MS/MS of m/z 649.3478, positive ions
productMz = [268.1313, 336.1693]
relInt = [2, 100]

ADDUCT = [2M+Na]+
FORMULA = C18H23N3O2
PRECURSOR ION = C36H46N6NaO4+
FRAGMENTS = 336.1693 C18H23N3NaO2+
SMILES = COc1ccc2c(c1)C(C)CN(C(=O)CCn1cccn1)CC2
INSTRUMENT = Bruker timsTOF Pro 2
COLLISION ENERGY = 20/40/60 eV combined
CCS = 241.5
